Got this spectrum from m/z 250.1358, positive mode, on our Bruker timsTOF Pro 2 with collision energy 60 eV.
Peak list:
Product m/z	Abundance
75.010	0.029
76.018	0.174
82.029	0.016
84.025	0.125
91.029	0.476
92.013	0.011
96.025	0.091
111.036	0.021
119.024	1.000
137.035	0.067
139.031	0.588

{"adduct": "[M+H]+", "formula": "C13H16FN3O", "smiles": "O=C(Nc1ccc(F)nc1)N1CC(C2CCC2)C1"}
